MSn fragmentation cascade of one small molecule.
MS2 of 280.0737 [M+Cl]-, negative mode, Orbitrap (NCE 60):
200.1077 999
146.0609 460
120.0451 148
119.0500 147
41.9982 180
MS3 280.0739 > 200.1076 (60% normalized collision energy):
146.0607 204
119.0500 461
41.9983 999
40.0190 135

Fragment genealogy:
C14H15ClNO3- -(CHClO2)-> C13H14NO-
FORMULA: C14H15NO3
SMILES: c1cc(C(=O)O)cc(C(=O)NC2CC=CCC2)c1
